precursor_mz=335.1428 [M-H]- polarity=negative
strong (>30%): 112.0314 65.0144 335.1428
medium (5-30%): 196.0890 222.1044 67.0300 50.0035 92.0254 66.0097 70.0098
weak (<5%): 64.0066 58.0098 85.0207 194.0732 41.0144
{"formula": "C15H18F2N6O", "precursor_ion": "C15H17F2N6O-", "smiles": "CC(C)c1nc(N2CCN(c3ncncc3F)CC2)[nH]c(=O)c1F", "instrument": "Orbitrap ID-X, MSn scans merged into one pseudo-MS2", "collision_energy": "stepped or merged NCE 20/40/45/60"}
